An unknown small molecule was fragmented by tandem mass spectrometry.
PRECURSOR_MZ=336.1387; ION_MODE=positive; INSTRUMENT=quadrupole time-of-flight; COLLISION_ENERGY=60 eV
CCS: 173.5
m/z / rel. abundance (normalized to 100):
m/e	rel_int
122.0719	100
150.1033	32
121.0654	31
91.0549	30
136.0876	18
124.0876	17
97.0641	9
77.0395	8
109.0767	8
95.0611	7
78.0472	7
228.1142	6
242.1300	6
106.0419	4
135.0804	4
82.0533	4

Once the [M+H]+ adduct is accounted for, M = 336.1387 - 1.0073 = 335.1314 Da.
Taking C16H21N3O3S from the 58 candidates at 10 ppm (+3.2 ppm error, RDBE 8).
Given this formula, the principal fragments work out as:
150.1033 C8H12N3+, loss of C8H10O3S
136.0876 C7H10N3+, loss of C9H12O3S
122.0719 C6H8N3+, loss of C10H14O3S
121.0654 C8H9O+, loss of C8H13N3O2S
91.0549 C7H7+, loss of C9H15N3O3S; benzyl/tropylium
Product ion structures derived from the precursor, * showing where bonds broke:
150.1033 *Cc1nnc(C2CCC2)n1C
136.0876 *c1nnc(C2CCC2)n1C
122.0719 *c1nnc(C2CCC2)n1*
121.0654 *Cc1cccc(OC)c1
Compound: 3-cyclobutyl-5-{[(3-methoxyphenyl)methanesulfonyl]methyl}-4-methyl-4H-1,2,4-triazole. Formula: C16H21N3O3S. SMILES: COc1cccc(CS(=O)(=O)Cc2nnc(C3CCC3)n2C)c1.
